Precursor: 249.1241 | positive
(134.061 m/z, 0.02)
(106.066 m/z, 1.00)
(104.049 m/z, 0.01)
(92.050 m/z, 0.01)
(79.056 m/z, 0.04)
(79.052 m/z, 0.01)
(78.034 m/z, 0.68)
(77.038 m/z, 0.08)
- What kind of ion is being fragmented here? [M+H]+
- Elemental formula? C13H16N2O3
- Translate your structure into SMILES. O=C(O)C1CCCN1C(=O)CCc1ccccn1
- Instrument: Bruker timsTOF Pro 2
- Which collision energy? 60 eV
- CCS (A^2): 152.4
